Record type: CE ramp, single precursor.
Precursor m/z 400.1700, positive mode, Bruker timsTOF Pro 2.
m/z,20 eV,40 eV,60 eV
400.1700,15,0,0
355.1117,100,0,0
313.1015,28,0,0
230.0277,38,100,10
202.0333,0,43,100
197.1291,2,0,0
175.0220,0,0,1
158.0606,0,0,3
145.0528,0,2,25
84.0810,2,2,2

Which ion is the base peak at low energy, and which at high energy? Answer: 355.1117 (C19H19N2O3S+) and 202.0333 (C11H8NOS+), respectively.
Question: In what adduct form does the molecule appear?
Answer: [M+H]+
Question: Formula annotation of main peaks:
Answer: 355.1117 C19H19N2O3S+, 313.1015 C17H17N2O2S+, 230.0277 C12H8NO2S+, 202.0333 C11H8NOS+
Question: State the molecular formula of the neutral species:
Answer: C21H25N3O3S
Question: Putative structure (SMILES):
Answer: CCNC(=O)CC1CCCCN1C(=O)c1cnc(-c2ccc3c(c2)CCO3)s1
